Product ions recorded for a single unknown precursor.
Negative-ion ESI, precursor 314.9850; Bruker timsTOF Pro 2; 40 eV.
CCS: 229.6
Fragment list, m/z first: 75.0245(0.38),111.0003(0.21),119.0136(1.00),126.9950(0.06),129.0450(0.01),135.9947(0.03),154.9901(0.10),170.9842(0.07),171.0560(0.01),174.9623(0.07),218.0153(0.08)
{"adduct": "[M-H]-", "formula": "C11H9ClN2O5S", "name": "3-chloro-4-[(5-methyl-1,2-oxazol-4-yl)sulfamoyl]benzoic acid", "smiles": "Cc1oncc1NS(=O)(=O)c1ccc(C(=O)O)cc1Cl"}
